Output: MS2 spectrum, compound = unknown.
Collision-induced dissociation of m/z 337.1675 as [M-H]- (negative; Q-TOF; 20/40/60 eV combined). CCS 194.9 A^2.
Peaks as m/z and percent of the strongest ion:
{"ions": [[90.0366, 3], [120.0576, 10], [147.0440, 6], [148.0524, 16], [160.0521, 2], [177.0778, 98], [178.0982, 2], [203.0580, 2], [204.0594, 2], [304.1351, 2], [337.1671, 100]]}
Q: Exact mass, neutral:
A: 338.1743
Q: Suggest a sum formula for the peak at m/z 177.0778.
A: C8H9N4O-
Q: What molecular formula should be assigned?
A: C19H22N4O2
Q: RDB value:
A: 11
Q: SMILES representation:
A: CCCC(C(=O)NCCc1nnc(-c2ccco2)[nH]1)c1ccccc1
